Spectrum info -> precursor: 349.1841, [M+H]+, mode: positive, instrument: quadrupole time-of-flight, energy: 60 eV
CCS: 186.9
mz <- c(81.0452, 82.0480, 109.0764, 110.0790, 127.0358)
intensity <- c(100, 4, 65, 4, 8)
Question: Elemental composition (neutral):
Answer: C18H22F2N4O
Question: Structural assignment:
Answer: N(Cc1cnn(CC)c1)C1CCCN(Cc2ccc(F)cc2F)C1=O
